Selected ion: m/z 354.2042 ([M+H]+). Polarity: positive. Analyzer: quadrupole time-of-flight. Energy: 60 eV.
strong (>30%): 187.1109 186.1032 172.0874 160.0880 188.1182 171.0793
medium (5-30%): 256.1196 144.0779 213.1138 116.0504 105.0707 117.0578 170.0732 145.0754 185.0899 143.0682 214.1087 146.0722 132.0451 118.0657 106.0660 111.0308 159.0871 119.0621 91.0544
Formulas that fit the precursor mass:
C16H32ClNO5 (+0.1 ppm), C18H23N7O (+1.5 ppm), C10H27N9O3S (+3.3 ppm); 36 CHNOPSFCl formulas within 10 ppm
Which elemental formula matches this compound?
C18H23N7O
Can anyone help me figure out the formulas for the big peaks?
213.1138 C12H13N4+, 188.1182 C11H14N3+, 186.1032 C11H12N3+, 172.0874 C10H10N3+, 160.0880 C9H10N3+
Which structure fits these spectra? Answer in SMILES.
Cc1nn(C)c2nc(C3CC3)cc(C(=O)Nc3ncnn3C(C)(C)C)c12
